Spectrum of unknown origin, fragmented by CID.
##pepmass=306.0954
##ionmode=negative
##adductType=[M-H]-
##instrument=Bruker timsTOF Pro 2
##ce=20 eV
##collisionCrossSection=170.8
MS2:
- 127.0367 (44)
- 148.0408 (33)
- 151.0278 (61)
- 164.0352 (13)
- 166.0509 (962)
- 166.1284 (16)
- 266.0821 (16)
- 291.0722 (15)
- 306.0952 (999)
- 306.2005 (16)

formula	C16H15F2NO3
groups	amide; phenol; methoxy; benzene ring; aryl fluoride
name	N-[2-(2,3-difluorophenyl)ethyl]-2-hydroxy-4-methoxybenzamide
smiles	COc1ccc(C(=O)NCCc2cccc(F)c2F)c(O)c1
